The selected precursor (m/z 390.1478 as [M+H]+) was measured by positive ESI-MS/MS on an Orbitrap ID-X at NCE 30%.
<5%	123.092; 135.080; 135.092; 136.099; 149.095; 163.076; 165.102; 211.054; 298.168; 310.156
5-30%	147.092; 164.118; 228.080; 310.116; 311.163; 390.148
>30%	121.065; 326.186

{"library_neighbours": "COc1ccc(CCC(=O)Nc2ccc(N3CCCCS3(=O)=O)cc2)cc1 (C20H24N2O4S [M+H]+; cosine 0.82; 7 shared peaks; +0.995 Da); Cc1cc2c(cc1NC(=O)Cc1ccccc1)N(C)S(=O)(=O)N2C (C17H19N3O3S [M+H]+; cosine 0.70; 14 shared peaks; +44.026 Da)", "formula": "C19H23N3O4S", "fragments": "326.186 C19H24N3O2+; 311.163 C18H21N3O2+; 298.168 C18H22N2O2+; 228.080 C9H14N3O2S+; 164.118 C9H14N3+; 147.092 C9H11N2+; 135.092 C8H11N2+; 121.065 C8H9O+", "neutral_losses": "O2S (sulfur dioxide) to 326.186", "diagnostic_ions": "121.065 = methoxybenzyl", "groups": "amide, methoxy, aniline nitrogen, sulfonamide, benzene ring", "smiles": "COc1ccc(CCC(=O)Nc2cc3c(cc2C)N(C)S(=O)(=O)N3C)cc1"}
